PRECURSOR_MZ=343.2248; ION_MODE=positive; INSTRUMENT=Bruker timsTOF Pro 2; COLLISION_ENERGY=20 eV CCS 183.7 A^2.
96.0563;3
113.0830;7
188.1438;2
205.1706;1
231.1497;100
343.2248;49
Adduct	[M+H]+
Candidate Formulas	C18H26N6O (+2.1 ppm), C10H30N8O3S (+4.0 ppm), C22H30O3 (-5.8 ppm), C20H35ClS (+8.0 ppm), C12H31ClN6O3 (+8.5 ppm); 26 CHNOPSFCl formulas within 10 ppm
Formula	C18H26N6O
Precursor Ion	C18H27N6O+
Rdbe	9
Smiles	C1CN(Cc2ccccc2)CCC1CNC(=O)NC(C)c1nc[nH]n1
